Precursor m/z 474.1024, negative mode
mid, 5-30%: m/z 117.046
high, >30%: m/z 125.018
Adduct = [M+HCOO]-
Neutral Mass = 429.1042
Formula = C18H19N7O2S2
Precursor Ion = C19H20N7O4S2-
Fragments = 125.018 C5H5N2S-
Groups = amide; imide; urea; thioether; benzene ring
Smiles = CNC(=O)NC(=O)CSc1nnc(CSc2ccc(C)nn2)n1-c1ccccc1
Instrument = Orbitrap ID-X
Collision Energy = 60% (normalized)
